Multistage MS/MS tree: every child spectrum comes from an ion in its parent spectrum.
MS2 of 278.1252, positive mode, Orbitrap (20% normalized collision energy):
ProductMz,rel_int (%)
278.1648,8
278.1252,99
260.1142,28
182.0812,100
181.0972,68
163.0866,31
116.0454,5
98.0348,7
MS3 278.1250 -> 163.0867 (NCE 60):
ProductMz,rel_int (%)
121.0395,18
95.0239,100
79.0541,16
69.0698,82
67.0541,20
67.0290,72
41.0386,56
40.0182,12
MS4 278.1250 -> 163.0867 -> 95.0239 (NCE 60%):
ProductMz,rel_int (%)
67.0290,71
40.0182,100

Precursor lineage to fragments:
C12H16N5O3+ -(C3H5N3O2)-> C9H11N2O+ -(C5H8)-> C4H3N2O+
1. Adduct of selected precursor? [M+H]+
2. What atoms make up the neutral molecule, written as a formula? C12H15N5O3
3. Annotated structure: O=C(NCc1nc(=O)[nH][nH]1)c1coc(C2CCCC2)n1
4. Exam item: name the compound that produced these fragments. 2-cyclopentyl-N-[(5-oxo-4,5-dihydro-1H-1,2,4-triazol-3-yl)methyl]-1,3-oxazole-4-carboxamide
